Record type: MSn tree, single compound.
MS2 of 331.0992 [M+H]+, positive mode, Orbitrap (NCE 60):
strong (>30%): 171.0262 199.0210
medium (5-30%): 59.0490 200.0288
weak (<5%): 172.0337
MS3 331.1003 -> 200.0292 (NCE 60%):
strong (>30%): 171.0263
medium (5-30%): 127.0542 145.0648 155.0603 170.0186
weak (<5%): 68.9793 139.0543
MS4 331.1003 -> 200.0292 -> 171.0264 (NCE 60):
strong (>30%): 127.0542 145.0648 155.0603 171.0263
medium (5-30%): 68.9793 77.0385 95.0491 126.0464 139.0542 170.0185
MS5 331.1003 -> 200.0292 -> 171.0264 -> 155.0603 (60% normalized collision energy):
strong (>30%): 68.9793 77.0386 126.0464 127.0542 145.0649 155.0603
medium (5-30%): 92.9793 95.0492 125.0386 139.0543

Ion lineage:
C18H19O4S+ -(C6H11O3)-> C12H8OS+ -(CHO)-> C11H7S+
Formula:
C18H18O4S
Inferred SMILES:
CCOC(=O)C(C)(C)Oc1cccc2c3ccccc3[s+]([O-])c12
